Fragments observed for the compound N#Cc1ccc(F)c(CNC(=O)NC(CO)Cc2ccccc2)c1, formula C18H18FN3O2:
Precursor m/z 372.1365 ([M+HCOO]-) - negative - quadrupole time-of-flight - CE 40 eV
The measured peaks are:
Major (over 30%): 83.025 [C3H3N2O-]	145.040 [C8H5N2O-]	172.051 [C9H6N3O-]	175.086 [C10H11N2O-]	175.091
Moderate (5 to 30%): 83.028	141.046 [C9H5N2-]	147.057
CCS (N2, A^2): 190.2
